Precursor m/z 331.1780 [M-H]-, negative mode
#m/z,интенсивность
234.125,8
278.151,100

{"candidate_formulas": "C10H24N10OS (-0.8 ppm), C17H24N4O3 (+1.3 ppm), C15H26F2N4S (+2.0 ppm), C17H29FO3S (+9.4 ppm), C12H22F2N8O (-9.6 ppm); 26 CHNOPSFCl formulas within 10 ppm", "formula": "C17H24N4O3", "fragments": "278.151 C14H20N3O3-; 234.125 C12H16N3O2-", "rdbe": "8", "groups": "amide, nitrile, pyrazole", "smiles": "CC1Cc2c(C(=O)N(CCC#N)C3CCOCC3)n[nH]c2C(C)O1", "instrument": "Bruker timsTOF Pro 2", "collision_energy": "20 eV", "ccs": "269.2"}
